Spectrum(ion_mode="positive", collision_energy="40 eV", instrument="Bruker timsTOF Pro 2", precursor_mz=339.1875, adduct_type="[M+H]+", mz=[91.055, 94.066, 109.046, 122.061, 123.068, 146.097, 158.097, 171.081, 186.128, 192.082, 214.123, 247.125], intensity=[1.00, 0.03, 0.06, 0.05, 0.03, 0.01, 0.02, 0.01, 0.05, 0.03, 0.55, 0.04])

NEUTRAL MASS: 338.1794
NEUTRAL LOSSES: C7H8 (toluene) to 247.125
FORMULA: C21H23FN2O
RDBE: 11
SMILES: O=C(NCc1cccc(F)c1)C1C2CC1CN(Cc1ccccc1)C2
NAME: 3-benzyl-N-[(3-fluorophenyl)methyl]-3-azabicyclo[3.1.1]heptane-6-carboxamide
